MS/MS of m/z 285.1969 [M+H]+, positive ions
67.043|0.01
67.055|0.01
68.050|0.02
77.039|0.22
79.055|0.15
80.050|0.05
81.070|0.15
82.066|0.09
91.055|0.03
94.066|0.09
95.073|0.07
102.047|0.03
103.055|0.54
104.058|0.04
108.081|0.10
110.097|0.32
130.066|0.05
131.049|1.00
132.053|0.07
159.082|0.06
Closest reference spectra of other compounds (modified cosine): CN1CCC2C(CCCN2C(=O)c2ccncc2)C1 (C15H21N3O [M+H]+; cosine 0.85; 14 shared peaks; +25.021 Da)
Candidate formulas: C15H25FN2O2 (-1.3 ppm), C18H24N2O (+2.7 ppm), C16H29O2P (-3.1 ppm), C8H22F2N8O (+4.1 ppm), C13H24F4N2 (+7.3 ppm); 11 CHNOPSFCl formulas within 10 ppm
Molecular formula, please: C18H24N2O
Looking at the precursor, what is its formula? C18H25N2O+
Annotated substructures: amide; tertiary amine; benzene ring; piperidine; pyrrolidine
Candidate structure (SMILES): C1CN2CCC(NC(=O)c3ccc(C4CCC4)cc3)(C1)C2
MS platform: Bruker timsTOF Pro 2
Which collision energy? 60 eV
Collision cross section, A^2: 181.8
